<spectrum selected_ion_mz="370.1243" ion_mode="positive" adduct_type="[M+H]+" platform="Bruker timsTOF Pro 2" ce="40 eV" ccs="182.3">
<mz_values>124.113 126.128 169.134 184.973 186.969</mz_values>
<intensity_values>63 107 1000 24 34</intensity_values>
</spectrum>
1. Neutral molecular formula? C15H24BrN5O
2. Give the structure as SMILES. CC(NC(=O)NCC1CCCCN(C)C1)c1ncc(Br)cn1
